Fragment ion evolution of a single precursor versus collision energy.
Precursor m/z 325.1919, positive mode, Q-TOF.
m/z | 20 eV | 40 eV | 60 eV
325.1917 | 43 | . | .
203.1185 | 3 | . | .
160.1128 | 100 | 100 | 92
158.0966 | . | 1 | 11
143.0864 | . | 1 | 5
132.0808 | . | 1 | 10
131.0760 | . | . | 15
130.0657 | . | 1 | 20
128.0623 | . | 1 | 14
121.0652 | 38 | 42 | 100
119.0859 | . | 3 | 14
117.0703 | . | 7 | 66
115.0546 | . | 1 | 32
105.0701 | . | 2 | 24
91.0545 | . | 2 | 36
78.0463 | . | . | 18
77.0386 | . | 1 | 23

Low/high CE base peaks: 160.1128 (C11H14N+) / 121.0652 (C8H9O+).
Adduct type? [M+H]+
What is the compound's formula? C20H24N2O2
Report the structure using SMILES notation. COc1ccc(CNC(=O)C(C)N2CCc3ccccc3C2)cc1
